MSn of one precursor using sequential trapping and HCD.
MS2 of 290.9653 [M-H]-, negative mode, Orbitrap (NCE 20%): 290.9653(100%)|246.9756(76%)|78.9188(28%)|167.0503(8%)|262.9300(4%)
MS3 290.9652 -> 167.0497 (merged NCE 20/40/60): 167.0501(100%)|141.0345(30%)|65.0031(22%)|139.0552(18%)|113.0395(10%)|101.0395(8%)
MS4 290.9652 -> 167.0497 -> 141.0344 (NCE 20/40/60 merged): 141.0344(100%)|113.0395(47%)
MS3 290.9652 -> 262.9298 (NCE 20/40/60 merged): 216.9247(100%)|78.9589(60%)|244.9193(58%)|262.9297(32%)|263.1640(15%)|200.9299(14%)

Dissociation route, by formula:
C13H8BrO3- -(CHBrO2)-> C12H7O- -(C2H2)-> C10H5O-
1. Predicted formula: C13H9BrO3
2. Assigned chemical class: Biphenyls and derivatives
3. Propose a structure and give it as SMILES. O=C(O)c1cc(-c2ccccc2)cc(Br)c1O
4. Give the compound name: 3-Bromo-5-phenylsalicylic acid
